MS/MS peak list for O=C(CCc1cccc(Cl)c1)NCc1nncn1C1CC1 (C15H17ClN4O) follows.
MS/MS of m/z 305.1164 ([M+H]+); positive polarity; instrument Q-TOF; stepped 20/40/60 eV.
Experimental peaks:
- Strong [over 30%]: 139.099, 305.117
- Medium [5 to 30%]: 103.055, 110.072, 122.072, 139.032
- Weak [up to 5%]: 97.052, 99.067, 125.016
CCS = 163.1
